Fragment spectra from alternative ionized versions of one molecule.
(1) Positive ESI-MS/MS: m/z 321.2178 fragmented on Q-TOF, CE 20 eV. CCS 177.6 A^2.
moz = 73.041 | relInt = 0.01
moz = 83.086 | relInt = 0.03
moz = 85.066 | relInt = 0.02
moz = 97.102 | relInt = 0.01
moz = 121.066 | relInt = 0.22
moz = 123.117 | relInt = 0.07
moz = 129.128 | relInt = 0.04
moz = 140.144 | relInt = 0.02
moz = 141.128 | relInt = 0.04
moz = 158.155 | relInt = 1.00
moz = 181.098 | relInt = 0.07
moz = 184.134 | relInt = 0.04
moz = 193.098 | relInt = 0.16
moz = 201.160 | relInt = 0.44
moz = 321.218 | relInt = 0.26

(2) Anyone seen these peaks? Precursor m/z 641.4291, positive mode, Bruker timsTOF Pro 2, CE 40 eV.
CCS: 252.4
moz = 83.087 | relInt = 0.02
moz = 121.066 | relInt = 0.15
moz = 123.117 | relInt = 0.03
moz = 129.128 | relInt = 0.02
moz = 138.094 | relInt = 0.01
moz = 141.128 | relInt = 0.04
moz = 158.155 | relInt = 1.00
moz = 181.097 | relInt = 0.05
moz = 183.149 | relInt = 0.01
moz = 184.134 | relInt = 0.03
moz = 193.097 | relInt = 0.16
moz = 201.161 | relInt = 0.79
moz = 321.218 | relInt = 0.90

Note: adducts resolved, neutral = 320.2105 from 321.2178 as [M+H]+; 320.2109 from 641.4291 as [2M+H]+.
Identify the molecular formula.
C18H28N2O3
Peak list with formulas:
from the [2M+H]+ precursor, 321.218 C18H29N2O3+, 201.161 C10H21N2O2+, 193.097 C10H13N2O2+, 158.155 C9H20NO+, 121.066 C8H9O+
SMILES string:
CC(NC(=O)NCC1CCOC1C(C)(C)C)c1cccc(O)c1
Assigned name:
3-{[(2S,3R)-2-tert-butyloxolan-3-yl]methyl}-1-[(1S)-1-(3-hydroxyphenyl)ethyl]urea
